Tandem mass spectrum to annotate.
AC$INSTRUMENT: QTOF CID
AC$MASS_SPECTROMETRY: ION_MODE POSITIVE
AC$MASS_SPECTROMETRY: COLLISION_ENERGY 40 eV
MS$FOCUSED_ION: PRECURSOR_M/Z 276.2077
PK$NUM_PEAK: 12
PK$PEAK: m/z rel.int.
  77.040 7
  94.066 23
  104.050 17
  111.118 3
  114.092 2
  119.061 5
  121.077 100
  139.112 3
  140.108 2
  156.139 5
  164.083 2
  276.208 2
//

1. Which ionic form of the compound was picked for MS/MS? [M+H]+
2. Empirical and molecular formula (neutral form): C16H25N3O
3. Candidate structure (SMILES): CC1(C)C(C)(C)C1(C)C(=O)NC1CCc2[nH]cnc2C1
4. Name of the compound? 1,2,2,3,3-pentamethyl-N-(4,5,6,7-tetrahydro-1H-1,3-benzodiazol-5-yl)cyclopropane-1-carboxamide
